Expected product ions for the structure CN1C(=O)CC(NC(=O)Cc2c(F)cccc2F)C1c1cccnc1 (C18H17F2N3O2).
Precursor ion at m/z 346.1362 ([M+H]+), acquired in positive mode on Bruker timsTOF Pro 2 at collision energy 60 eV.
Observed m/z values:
idx | Product m/z | height
1 | 175.088 | 39
2 | 160.064 | 10
3 | 147.093 | 45
4 | 145.077 | 14
5 | 132.069 | 52
6 | 131.062 | 35
7 | 130.066 | 16
8 | 127.036 | 100
9 | 118.066 | 67
10 | 117.058 | 51
11 | 116.050 | 26
12 | 106.066 | 18
13 | 104.050 | 10
14 | 92.050 | 14
15 | 91.055 | 34
16 | 80.050 | 24
Ion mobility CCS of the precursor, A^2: 182.8
